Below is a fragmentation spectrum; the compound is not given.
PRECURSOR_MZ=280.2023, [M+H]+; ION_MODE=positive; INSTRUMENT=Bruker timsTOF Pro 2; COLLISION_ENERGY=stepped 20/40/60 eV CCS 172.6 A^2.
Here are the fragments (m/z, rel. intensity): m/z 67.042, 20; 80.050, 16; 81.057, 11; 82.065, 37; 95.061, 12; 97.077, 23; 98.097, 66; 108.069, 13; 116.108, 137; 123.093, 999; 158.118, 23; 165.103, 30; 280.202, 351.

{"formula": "C15H25N3O2", "smiles": "CCC1CN(C(=O)CC(C)c2c(C)n[nH]c2C)CC1O"}
